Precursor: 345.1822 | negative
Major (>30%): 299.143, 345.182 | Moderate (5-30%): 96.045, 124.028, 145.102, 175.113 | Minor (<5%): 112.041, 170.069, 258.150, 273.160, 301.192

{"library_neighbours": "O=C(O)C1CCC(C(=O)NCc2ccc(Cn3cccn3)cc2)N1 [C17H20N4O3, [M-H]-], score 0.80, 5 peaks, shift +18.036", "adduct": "[M-H]-", "candidate_formulas": "C11H28ClFN6O3 (-0.2 ppm), C19H26N2O4 (+0.6 ppm), C9H25ClF2N10 (-7.4 ppm); 39 CHNOPSFCl formulas within 10 ppm", "formula": "C19H26N2O4", "fragments": "299.143 C17H19N2O3-, 273.160 C16H21N2O2-, 175.113 C12H15O-, 145.102 C11H13-, 124.028 C5H4N2O2-, 96.045 C5H6NO-", "smiles": "Cc1ccccc1C1(CNC(=O)C2CCC(C(=O)O)N2)CCOCC1", "instrument": "Bruker timsTOF Pro 2", "collision_energy": "40 eV", "ccs": "180.4"}
